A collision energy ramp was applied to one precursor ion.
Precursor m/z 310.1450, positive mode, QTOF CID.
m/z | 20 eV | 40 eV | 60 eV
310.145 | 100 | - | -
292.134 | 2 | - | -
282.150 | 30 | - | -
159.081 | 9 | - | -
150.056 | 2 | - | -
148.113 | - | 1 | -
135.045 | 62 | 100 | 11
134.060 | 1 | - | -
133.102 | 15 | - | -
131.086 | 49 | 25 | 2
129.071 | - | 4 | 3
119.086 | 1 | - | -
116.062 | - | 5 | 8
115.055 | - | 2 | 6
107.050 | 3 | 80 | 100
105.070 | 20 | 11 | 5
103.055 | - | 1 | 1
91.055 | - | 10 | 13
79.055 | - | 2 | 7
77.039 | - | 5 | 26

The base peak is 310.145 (C19H20NO3+) when the collision energy is low and 107.050 (C7H7O+) when it is high.
ADDUCT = [M+H]+
FRAGMENTS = 282.150 C18H20NO2+, 135.045 C8H7O2+, 133.102 C10H13+, 131.086 C10H11+, 107.050 C7H7O+, 105.070 C8H9+, 91.055 C7H7+, 77.039 C6H5+
FORMULA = C19H19NO3
SMILES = Cc1cccc(C2(C(=O)NCc3ccc(C(=O)O)cc3)CC2)c1
